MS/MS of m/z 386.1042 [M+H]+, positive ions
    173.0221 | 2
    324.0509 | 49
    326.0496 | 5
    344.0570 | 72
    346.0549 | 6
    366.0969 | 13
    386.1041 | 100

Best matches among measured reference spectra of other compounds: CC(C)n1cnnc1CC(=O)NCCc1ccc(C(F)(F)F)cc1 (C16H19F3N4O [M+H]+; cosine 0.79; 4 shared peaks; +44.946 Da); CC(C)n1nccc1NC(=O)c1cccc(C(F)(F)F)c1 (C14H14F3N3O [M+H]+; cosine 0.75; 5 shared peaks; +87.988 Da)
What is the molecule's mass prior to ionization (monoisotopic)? 385.0959
Formula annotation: C18H18F3NO3S
Annotation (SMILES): S(C)(=O)(=O)c1ccc(N(C(=O)c2cccc(C(F)(F)F)c2)C(C)C)cc1
Instrument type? Bruker timsTOF Pro 2
Energy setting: 20 eV
Collision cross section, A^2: 192.8
